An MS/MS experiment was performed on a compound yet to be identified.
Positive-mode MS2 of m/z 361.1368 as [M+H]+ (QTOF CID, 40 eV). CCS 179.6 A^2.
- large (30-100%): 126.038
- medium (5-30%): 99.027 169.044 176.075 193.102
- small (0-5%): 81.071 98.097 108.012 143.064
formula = C14H24N4O3S2
smiles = CCc1cnc(CNC(=O)NC2CCCCC2NS(C)(=O)=O)s1
